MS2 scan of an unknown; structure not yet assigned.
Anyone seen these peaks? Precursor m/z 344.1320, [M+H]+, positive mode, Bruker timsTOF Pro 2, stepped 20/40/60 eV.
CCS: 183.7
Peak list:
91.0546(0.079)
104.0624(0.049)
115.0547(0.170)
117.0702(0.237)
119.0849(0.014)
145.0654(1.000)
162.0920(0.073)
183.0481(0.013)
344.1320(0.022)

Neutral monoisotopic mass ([M+H]+): 344.1320 - 1.0073 = 343.1247 Da
10 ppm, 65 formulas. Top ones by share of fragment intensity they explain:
C12H21N7OS2 -0.5 ppm, 100%
C17H15F2N5O +0.7 ppm, 100%
C19H21NO3S +1.5 ppm, 100%
C11H17N7O6 +2.0 ppm, 100%
C20H14FN5 +4.1 ppm, 100%
Same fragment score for C19H21NO3S and C11H17N7O6; reported formula C19H21NO3S (error +1.5 ppm, RDBE 10).
Annotated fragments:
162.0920 C10H12NO+, loss of C9H10O2S
145.0654 C10H9O+, loss of C9H13NO2S
117.0702 C9H9+, loss of C10H13NO3S
115.0547 C9H7+, loss of C10H15NO3S
104.0624 C8H8+, loss of C11H14NO3S
91.0546 C7H7+, loss of C12H15NO3S; benzyl/tropylium
Substructures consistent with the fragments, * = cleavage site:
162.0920 *NC(=O)c1ccc2c(c1)CCC2
145.0654 *C(=O)c1ccc2c(c1)CCC2
117.0702 *c1ccc2c(c1)CCC2
115.0547 *c1ccc2c(c1)CCC2
Hence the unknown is CS(=O)(=O)CC(NC(=O)c1ccc2c(c1)CCC2)c1ccccc1, corresponding to C19H21NO3S.
